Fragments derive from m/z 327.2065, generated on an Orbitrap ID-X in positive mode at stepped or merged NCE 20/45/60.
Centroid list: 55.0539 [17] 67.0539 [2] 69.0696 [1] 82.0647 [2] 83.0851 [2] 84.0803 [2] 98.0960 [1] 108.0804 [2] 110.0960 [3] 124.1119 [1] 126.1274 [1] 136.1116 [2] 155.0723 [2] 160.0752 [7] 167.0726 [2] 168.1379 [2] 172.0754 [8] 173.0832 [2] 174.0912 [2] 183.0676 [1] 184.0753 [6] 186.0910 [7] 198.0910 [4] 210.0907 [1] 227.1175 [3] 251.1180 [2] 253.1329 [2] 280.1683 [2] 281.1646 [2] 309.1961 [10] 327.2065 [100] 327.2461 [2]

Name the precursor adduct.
[M+H]+
Neutral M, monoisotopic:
326.1994
Deduce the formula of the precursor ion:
C20H27N2O2+
Assign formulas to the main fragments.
309.1961 C20H25N2O+; 186.0910 C12H12NO+; 172.0754 C11H10NO+; 160.0752 C10H10NO+; 55.0539 C4H7+
Q: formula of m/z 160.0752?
C10H10NO+
Which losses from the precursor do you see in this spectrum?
H2O (water) to 309.1961
Formula:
C20H26N2O2
Determine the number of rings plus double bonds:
9
Based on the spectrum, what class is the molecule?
Alkaloids and derivatives / Cinchona alkaloids
Biosynthetic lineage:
Alkaloids; Tryptophan alkaloids
Groups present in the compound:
alcohol; methoxy; tertiary amine; benzene ring; pyridine; piperidine
Title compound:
hydroquinidine
Structure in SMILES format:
CCC1CN2CCC1CC2C(O)c1ccnc2ccc(OC)cc12
What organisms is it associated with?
Cinchona calisaya, Cinchona pubescens
